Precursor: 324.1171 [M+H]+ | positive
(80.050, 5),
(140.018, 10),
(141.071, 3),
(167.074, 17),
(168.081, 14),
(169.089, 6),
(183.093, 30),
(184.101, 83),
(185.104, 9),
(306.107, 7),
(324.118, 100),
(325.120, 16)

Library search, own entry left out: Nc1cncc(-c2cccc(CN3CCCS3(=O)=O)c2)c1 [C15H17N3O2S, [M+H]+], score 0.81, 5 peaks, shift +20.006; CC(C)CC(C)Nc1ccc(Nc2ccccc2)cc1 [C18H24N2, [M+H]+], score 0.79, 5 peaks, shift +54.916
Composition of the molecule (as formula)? C18H17N3OS
Which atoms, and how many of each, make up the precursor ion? C18H18N3OS+
Exercise: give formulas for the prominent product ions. 184.101 C12H12N2+, 183.093 C12H11N2+, 167.074 C12H9N+
Unsaturation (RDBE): 12
Please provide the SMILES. Cc1nc(C(=O)NC(c2ccccc2)c2ccncc2)c(C)s1
Instrument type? Bruker timsTOF Pro 2
CE: 20/40/60 eV combined
CCS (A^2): 185.3
